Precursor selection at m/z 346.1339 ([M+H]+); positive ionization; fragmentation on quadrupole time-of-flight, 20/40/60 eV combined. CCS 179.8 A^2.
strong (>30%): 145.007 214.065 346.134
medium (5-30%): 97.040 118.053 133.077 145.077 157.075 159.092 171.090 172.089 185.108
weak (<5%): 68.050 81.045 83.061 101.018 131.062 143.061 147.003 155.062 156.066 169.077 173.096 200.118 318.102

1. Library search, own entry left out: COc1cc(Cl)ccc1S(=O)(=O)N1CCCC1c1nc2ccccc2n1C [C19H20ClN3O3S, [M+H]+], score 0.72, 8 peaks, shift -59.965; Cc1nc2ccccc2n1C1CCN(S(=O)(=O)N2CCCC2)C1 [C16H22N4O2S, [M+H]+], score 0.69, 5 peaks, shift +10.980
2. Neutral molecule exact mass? 345.1259
3. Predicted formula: C16H19N5O2S
4. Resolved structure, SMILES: CN(c1cccc(C#N)c1)C1CCN(S(=O)(=O)c2ccnn2C)C1
